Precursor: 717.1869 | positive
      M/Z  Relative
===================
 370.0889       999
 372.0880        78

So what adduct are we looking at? [2M+Na]+
What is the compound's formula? C18H18FNO3S
Instrument: Bruker timsTOF Pro 2
Which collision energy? 20 eV
Collision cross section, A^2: 256.0
